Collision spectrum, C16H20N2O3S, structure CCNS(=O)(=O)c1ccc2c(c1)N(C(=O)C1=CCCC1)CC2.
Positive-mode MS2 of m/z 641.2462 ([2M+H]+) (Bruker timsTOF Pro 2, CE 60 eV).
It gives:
95.0496 (29, C6H7O+), 184.0759 (28, C12H10NO+), 195.1050 (5), 212.1075 (100, C14H14NO+)
